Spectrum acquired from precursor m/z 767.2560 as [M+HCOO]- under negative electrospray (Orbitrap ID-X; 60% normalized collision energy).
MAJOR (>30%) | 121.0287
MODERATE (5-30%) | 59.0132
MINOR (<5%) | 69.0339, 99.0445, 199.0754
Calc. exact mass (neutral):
722.2575
Predicted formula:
C38H42O14
What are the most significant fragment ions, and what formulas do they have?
59.0132 C2H3O2-
Which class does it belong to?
Carboxylic acids and derivatives
NPClassifier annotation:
Terpenoids > Diterpenoids > Jatrophane diterpenoids
Q: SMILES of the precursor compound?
C=C1C(OC(=O)c2ccccc2)C(O)C(=O)C(C)(C)C2OC2C(C)C(=O)C2(OC(C)=O)C(C1OC(=O)c1ccccc1)C(OC(C)=O)C(C)(O)C2O
Name:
Kansuinine B
Most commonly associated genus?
Euphorbia
